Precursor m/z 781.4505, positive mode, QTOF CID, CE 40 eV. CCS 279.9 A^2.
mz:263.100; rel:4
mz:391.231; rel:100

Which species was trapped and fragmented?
[2M+H]+
Neutral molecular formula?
C21H28F2N4O
Main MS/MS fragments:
391.231 C21H29F2N4O+
